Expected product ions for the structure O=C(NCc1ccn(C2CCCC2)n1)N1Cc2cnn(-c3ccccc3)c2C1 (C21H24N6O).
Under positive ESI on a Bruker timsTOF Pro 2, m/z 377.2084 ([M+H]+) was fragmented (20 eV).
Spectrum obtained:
**+++ 30-100%** 149.1079; 186.1033; 377.2091; 192.1136
**++ 5-30%** 81.0455; 334.2028
**+ 0-5%** 124.0511; 305.1771
Ion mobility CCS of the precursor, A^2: 199.4
